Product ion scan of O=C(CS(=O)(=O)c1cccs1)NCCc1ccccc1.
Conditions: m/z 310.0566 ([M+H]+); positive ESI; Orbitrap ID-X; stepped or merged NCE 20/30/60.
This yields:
79.054: 10 (C6H7+), 95.049: 3, 98.989: 3, 103.054: 7 (C8H7+), 105.069: 100 (C8H9+), 110.989: 3, 122.096: 6 (C8H12N+), 146.956: 6 (C4H3O2S2+), 226.053: 4 (C10H12NO3S+), 310.057: 14 (C14H16NO3S2+)
